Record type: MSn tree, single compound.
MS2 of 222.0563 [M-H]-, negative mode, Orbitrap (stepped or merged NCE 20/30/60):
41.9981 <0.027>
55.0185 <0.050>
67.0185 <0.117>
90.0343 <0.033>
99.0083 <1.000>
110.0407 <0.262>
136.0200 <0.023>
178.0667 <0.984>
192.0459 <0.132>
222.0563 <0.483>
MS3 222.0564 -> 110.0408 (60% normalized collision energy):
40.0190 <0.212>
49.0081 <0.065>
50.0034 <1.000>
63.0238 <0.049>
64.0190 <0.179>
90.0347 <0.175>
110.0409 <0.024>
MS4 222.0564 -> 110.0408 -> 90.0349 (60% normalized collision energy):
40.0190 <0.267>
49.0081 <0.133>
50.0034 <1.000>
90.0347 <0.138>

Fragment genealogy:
C11H9FNO3- -(C5H4O3)-> C6H5FN- -(FH)-> C6H4N-
MolecularFormula: C11H10FNO3
What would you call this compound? 1-(3-fluorophenyl)-5-oxopyrrolidine-3-carboxylic acid
Translate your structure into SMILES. c1ccc(N2CC(C(=O)O)CC2=O)cc1F
